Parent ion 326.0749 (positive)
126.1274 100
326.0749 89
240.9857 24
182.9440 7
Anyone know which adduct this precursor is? [M+H]+. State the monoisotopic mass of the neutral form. 325.0677. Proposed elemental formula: C15H20BrNO2. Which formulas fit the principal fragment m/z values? 240.9857 C10H10BrO2+; 182.9440 C7H4BrO+; 126.1274 C8H16N+. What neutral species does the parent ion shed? C5H11N (piperidine) to 240.9857. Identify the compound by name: 1-(piperidin-1-yl)propan-2-yl 2-bromobenzoate. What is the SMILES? c1cccc(C(=O)OC(C)CN2CCCCC2)c1Br. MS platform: Orbitrap ID-X. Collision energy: 20% (normalized).
